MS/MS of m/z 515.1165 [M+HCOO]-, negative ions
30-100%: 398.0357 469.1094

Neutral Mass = 470.1178
Formula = C20H23BrN8O
Fragments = 469.1094 C20H22BrN8O-; 398.0357 C16H13BrN7O-
Smiles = O=C(Nc1cccc(Nc2ncc(Br)c(NCCc3cnc[nH]3)n2)c1)N1CCCC1
Instrument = Orbitrap ID-X
Collision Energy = 15% (normalized)
